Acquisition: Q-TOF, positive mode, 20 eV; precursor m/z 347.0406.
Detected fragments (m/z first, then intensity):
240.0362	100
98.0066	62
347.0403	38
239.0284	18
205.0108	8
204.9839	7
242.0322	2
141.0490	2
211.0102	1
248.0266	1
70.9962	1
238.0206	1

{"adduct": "[M+H]+", "neutral_mass": "346.0325", "fragments": "204.9839 C6H6ClN2O2S+, 98.0066 C4H4NS+", "formula": "C12H15ClN4O2S2", "rdbe": "7", "smiles": "c1(Cl)cc(S(=O)(=O)N(C)Cc2cscn2)cnc1NCC", "name": "5-chloro-6-(ethylamino)-N-methyl-N-[(1,3-thiazol-4-yl)methyl]pyridine-3-sulfonamide"}
